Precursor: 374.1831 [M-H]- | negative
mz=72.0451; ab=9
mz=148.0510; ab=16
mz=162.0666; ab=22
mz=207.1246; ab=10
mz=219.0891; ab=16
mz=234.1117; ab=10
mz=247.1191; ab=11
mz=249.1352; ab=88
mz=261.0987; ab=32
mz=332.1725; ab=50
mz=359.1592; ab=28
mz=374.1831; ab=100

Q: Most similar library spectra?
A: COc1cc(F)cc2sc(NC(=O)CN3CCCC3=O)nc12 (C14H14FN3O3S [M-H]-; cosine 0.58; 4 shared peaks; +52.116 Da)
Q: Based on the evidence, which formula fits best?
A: C18H25N5O4
Q: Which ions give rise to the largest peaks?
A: 359.1592 C17H21N5O4-; 332.1725 C16H22N5O3-; 261.0987 C12H13N4O3-; 249.1352 C12H17N4O2-; 247.1191 C12H15N4O2-; 219.0891 C10H11N4O2-; 162.0666 C8H8N3O-; 148.0510 C7H6N3O-
Q: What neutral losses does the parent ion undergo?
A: CH3 (a methyl radical) to 359.1592; C2H2O (ketene) to 332.1725
Q: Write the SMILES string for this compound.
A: COc1ccc(NC(=O)C2CCNC(=O)C2)c(N2CCN(C(C)=O)CC2)n1
Q: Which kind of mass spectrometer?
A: Orbitrap ID-X
Q: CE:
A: NCE 30
